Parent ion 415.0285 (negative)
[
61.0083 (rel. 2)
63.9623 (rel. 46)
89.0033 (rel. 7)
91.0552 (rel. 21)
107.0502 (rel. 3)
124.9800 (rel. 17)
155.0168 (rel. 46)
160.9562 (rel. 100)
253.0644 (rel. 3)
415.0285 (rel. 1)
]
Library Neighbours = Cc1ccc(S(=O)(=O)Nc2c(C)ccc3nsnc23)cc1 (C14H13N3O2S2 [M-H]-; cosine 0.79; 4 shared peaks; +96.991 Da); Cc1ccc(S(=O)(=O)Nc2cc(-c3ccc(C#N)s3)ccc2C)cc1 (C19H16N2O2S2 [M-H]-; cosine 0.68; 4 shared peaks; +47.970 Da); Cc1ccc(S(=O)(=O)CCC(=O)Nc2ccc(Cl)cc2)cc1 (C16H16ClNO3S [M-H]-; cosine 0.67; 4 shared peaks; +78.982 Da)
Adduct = [M-H]-
Candidate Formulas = C12H16F3N4O3PS2 (+1.0 ppm), C17H18Cl2N2O4S (-1.6 ppm), C18H19Cl2FN2S2 (+1.7 ppm), C13H10F2N6O6S (+1.7 ppm), C24H5F5N2 (-3.6 ppm); 158 CHNOPSFCl formulas within 5 ppm
Formula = C17H18Cl2N2O4S
Smiles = Cc1ccc(S(=O)(=O)NNC(=O)CCCOc2ccc(Cl)cc2Cl)cc1
Instrument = Orbitrap ID-X, MSn scans merged into one pseudo-MS2
Collision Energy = NCE 15/20/40/60 merged
